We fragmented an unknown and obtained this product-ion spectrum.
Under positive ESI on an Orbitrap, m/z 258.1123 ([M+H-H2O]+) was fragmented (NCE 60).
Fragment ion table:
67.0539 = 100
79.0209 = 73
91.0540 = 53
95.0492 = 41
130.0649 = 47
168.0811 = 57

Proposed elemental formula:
C15H17NO4
Give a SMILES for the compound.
O=Cc1ccc(NC(C=CC=CCO)CC(=O)O)cc1
